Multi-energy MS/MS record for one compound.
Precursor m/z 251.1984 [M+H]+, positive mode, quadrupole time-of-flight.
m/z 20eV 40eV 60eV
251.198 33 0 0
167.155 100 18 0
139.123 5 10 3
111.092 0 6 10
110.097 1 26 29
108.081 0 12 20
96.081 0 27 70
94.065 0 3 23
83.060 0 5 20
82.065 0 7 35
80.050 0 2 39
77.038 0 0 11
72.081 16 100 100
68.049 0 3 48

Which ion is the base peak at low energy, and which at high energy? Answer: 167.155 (C10H19N2+) and 72.081 (C4H10N+), respectively.
Q: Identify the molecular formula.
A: C12H22N6
Q: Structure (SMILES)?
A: C(C)(c1nnnn1C)N1C2CCC1CN(C)CC2
